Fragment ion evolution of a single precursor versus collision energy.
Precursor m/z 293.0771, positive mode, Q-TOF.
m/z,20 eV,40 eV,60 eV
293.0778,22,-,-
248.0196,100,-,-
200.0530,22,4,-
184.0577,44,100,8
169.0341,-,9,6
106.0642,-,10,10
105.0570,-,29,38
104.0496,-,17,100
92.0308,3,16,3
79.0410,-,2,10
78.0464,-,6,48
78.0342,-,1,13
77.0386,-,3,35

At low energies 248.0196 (C9H8F2NO3S+) dominates the spectrum; 104.0496 (C7H6N+) does so at high energies.
1. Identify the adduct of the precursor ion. [M+H]+
2. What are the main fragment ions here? 248.0196 C9H8F2NO3S+; 184.0577 C9H8F2NO+; 105.0570 C7H7N+; 104.0496 C7H6N+; 92.0308 C3H4F2N+; 78.0464 C6H6+; 77.0386 C6H5+
3. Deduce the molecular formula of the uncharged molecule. C11H14F2N2O3S
4. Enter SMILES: CN(C(=O)C(F)F)c1ccc(S(=O)(=O)N(C)C)cc1
